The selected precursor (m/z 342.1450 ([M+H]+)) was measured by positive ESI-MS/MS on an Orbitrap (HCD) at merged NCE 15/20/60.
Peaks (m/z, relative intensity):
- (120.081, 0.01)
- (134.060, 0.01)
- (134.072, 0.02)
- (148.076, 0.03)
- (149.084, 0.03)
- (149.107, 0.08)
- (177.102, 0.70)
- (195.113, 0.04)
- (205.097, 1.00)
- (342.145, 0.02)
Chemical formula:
C18H19N3O4
Report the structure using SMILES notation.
CC1CCc2nn(CC(=O)Nc3ccc4c(c3)OCO4)c(=O)cc2C1
